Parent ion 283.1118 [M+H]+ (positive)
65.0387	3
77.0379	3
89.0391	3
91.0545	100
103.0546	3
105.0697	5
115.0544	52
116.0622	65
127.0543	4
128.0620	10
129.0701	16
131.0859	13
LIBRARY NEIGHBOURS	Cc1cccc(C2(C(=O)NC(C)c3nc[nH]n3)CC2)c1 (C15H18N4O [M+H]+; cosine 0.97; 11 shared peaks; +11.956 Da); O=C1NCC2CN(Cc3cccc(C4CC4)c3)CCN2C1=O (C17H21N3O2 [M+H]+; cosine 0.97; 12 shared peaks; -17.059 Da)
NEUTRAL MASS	282.1038
CANDIDATE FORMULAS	C13H18N2O3S (+2.5 ppm), C14H11FN6 (+5.7 ppm), C11H15FN6S (-6.3 ppm), C10H16F2N2O5 (+6.4 ppm), C12H21Cl2FN2 (-7.3 ppm); 30 CHNOPSFCl formulas within 10 ppm
FORMULA	C13H18N2O3S
PRECURSOR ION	C13H19N2O3S+
FRAGMENTS	116.0622 C9H8+; 115.0544 C9H7+; 91.0545 C7H7+
DIAGNOSTIC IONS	77.0379 = phenyl
GROUPS	amide; sulfonamide; benzene ring
SMILES	O=C(NCCS(N)(=O)=O)C1(c2cccc(C)c2)CC1
INSTRUMENT	Bruker timsTOF Pro 2
COLLISION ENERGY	60 eV
CCS	164.3
